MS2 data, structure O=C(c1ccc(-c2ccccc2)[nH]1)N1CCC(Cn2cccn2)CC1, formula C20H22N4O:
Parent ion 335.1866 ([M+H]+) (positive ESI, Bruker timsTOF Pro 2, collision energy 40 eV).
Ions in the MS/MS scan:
**w (below 5%)** 81.0712 [C6H9+]
**m (5-30%)** 115.0554 142.0662 [C10H8N+] 166.1349 [C9H16N3+] 192.1139 [C10H14N3O+]
**s (above 30% of base peak)** 98.0973 [C6H12N+] 170.0611 [C11H8NO+]
CCS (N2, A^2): 183.2
